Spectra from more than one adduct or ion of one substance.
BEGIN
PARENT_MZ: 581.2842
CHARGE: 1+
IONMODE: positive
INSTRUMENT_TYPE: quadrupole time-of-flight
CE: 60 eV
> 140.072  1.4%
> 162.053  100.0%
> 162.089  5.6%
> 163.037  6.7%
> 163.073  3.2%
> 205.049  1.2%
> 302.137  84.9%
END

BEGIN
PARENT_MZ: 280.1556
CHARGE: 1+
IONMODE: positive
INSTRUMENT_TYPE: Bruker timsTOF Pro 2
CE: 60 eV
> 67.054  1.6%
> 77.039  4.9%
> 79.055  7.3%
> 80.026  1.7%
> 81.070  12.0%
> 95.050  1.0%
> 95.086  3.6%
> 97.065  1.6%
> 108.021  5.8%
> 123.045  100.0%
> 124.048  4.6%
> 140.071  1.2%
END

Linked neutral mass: 279.1475 from 581.2842 as [2M+Na]+; 279.1483 from 280.1556 as [M+H]+
{"formula": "C15H21NO4", "fragments": "from the [M+H]+ precursor, 123.045 C7H7O2+, 108.021 C6H4O2+, 81.070 C6H9+, 79.055 C6H7+, 77.039 C6H5+", "name": "2-[1-(5-ethylfuran-2-amido)cyclohexyl]acetic acid", "smiles": "CCc1ccc(C(=O)NC2(CC(=O)O)CCCCC2)o1"}
